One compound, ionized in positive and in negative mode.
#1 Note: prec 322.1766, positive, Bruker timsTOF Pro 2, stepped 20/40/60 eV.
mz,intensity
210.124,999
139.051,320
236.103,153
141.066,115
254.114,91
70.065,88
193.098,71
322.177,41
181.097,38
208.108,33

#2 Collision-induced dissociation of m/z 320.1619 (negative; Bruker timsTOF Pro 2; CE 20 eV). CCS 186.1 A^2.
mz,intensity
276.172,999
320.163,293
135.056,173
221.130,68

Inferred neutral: 321.1693 from 322.1766 as [M+H]+; 321.1692 from 320.1619 as [M-H]-
Formula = C16H23N3O4
Fragments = from the [M-H]- precursor, 276.172 C15H22N3O2-, 135.056 C7H7N2O-
Smiles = Cn1nc(C2CCCN(C(=O)OC3CCCC3)C2)cc1C(=O)O
